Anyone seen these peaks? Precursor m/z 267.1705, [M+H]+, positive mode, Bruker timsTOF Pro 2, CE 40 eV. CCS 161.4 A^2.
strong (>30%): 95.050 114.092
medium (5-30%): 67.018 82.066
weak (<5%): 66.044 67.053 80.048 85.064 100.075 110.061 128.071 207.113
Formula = C14H22N2O3
Smiles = CNC(=O)C1(COC)CCCN1C(=O)C=C1CCC1
